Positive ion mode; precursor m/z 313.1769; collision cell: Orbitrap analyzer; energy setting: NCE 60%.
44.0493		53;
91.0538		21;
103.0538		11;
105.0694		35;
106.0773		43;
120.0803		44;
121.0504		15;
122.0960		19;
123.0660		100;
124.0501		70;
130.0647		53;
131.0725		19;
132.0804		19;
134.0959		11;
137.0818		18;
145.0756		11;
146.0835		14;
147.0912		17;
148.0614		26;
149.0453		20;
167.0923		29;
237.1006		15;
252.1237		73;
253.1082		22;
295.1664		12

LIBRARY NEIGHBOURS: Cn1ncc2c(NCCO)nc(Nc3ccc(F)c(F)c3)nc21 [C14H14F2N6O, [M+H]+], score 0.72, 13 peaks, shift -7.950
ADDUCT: [M+H]+
NEUTRAL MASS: 312.1699
FORMULA: C16H20N6O
PRECURSOR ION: C16H21N6O+
GROUPS: alcohol, aniline nitrogen, benzene ring, pyrazole, pyrimidine
SMILES: Cc1cc(C)cc(Nc2nc(NCCO)c3cnn(C)c3n2)c1
